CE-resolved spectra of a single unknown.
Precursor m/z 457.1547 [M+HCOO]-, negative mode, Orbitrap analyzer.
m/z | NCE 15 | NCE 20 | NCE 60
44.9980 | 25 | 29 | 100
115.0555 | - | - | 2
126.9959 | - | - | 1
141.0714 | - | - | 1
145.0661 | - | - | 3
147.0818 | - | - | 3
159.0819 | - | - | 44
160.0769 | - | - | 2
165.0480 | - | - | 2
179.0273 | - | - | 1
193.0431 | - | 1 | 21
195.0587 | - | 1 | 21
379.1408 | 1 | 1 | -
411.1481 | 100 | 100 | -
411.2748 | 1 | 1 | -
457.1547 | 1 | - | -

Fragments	411.1481 C23H24ClN2O3-; 195.0587 C11H12ClO-; 193.0431 C11H10ClO-; 159.0819 C11H11O-
Formula	C23H25ClN2O3
Smiles	CN1C(=O)CCc2cc(C(=O)NCC3(c4ccc(Cl)cc4)CCOCC3)ccc21
